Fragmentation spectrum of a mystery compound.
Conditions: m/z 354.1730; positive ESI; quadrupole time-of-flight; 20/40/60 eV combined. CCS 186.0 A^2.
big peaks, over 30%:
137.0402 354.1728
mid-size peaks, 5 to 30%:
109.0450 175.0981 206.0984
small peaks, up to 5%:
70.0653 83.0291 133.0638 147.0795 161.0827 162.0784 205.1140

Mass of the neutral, [M+H]+ basis: 354.1730 - 1.0073 = 353.1657 Da
Elemental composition C19H20FN5O (+1.5 ppm, RDBE 12), picked from 45 formulas within 10 ppm.
Subformula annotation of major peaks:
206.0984 C12H13FNO+, loss of C7H8N4
175.0981 C9H11N4+, loss of C10H10FNO
161.0827 C8H9N4+, loss of C11H12FNO
137.0402 C8H6FO+, loss of C11H15N5
109.0450 C7H6F+, loss of C12H15N5O; fluorobenzyl
70.0653 C4H8N+, loss of C15H13FN4O
Our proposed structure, Cc1ccc(C(=O)N2CCN(c3ccnc4c3cnn4C)CC2)cc1F, matches the formula C19H20FN5O.
